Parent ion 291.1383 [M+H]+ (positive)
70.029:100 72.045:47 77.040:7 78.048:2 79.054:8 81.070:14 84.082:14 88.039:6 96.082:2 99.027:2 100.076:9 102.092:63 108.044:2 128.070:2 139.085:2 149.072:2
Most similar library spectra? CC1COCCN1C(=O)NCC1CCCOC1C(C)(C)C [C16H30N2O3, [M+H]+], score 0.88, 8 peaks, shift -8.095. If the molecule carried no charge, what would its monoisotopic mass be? 290.1300. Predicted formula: C12H22N2O4S. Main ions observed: 102.092 C5H12NO+, 100.076 C5H10NO+, 88.039 C3H6NO2+, 84.082 C5H10N+, 81.070 C6H9+, 79.054 C6H7+, 72.045 C3H6NO+, 70.029 C3H4NO+. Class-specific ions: 100.076 = methylene-morpholinium. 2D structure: CC1COCCN1C(=O)NCC1CCCCS1(=O)=O. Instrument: Bruker timsTOF Pro 2. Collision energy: 60 eV.
